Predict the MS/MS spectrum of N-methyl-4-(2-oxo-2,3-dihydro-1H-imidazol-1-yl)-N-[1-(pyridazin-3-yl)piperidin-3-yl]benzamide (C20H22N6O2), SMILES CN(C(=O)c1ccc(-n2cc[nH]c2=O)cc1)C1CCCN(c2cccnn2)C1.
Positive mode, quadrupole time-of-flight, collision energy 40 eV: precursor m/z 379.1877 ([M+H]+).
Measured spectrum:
strong (>30%): 187.0509
medium (5-30%): 159.0559 162.1031
weak (<5%): 108.0564
Collision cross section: 184.1
